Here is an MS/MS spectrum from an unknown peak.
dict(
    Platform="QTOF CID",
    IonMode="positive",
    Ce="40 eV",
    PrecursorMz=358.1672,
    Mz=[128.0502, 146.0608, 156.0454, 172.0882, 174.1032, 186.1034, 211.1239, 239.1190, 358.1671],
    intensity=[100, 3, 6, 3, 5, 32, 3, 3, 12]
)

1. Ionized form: [M+H]+
2. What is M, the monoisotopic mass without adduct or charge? 357.1590
3. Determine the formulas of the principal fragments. 186.1034 C11H12N3+; 156.0454 C10H6NO+; 128.0502 C9H6N+
4. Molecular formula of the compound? C21H19N5O
5. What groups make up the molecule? amide, benzene ring, pyridine, piperidine
6. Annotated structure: O=C(c1ccc2ccccc2n1)N1CCCC(c2nnc3ccccn23)C1
